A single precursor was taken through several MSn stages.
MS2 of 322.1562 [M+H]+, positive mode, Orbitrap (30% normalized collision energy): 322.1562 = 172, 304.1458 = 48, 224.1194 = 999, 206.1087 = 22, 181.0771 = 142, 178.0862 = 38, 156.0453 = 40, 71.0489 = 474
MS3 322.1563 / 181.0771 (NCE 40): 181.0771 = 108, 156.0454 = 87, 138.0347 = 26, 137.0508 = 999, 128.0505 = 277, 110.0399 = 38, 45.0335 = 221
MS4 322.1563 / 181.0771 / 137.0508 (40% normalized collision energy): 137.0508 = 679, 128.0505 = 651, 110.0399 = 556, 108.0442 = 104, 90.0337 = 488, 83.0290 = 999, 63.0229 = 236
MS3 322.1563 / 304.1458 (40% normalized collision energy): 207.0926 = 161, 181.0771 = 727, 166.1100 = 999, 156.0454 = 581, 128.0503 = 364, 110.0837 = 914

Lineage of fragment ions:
C16H21FN3O3+, minus C7H11NO2 gives C9H10FN2O+, minus C2H4O gives C7H6FN2+
C16H21FN3O3+, minus H2O gives C16H19FN3O2+
formula: C16H20FN3O3
smiles: Cc1cnc(C(=O)N2CCN(C(=O)C3CCCO3)CC2)c(F)c1
